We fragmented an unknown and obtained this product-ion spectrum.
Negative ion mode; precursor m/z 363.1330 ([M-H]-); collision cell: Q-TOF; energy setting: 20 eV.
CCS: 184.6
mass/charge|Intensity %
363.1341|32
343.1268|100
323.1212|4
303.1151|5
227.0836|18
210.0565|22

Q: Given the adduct [M-H]-, what is the neutral mass? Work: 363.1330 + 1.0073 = 364.1403 Da.
94 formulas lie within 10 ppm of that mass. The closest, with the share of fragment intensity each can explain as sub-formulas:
C12H19F3N8S -0.7 ppm, 97%
C10H21F4N6O2P +0.8 ppm, 97%
C19H19F3N2O2 +1.1 ppm, 94%
C14H17FN8O3 -1.3 ppm, 97%
C14H22F6N2S -1.4 ppm, 97%
Although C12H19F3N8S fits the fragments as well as C19H19F3N2O2 does, the formula is C19H19F3N2O2 (+1.1 ppm, RDBE 10).
Explained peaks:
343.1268 C19H17F2N2O2-, loss of hydrogen fluoride (FH)
323.1212 C19H16FN2O2-, loss of F2H2
303.1151 C19H15N2O2-, loss of F3H3
227.0836 C13H11N2O2-, loss of C6H7F3
210.0565 C13H8NO2-, loss of C6H10F3N
Confirmed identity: N-{2-oxo-2-[3-(trifluoromethyl)piperidin-1-yl]ethyl}naphthalene-2-carboxamide, C19H19F3N2O2, O=C(NCC(=O)N1CCCC(C(F)(F)F)C1)c1ccc2ccccc2c1
